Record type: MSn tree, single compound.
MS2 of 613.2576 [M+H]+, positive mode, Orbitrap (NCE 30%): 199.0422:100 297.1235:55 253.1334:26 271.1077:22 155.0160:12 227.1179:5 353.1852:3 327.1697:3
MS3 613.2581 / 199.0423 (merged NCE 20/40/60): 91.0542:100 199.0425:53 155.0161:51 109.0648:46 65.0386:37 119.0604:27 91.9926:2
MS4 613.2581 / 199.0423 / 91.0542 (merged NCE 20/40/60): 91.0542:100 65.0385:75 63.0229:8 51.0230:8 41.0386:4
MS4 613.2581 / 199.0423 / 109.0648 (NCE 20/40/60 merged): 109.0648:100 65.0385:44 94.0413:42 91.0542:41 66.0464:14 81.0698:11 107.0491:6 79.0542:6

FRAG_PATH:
C32H41N2O8S+, minus C23H30N2O5 gives C9H11O3S+, minus C2H4O3S gives C7H7+
formula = C32H40N2O8S
smiles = Cc1ccc(S(=O)(=O)OCCOCCOCCOc2ccc(C=Cc3ccc(N(C)C(=O)OC(C)(C)C)cc3)cn2)cc1
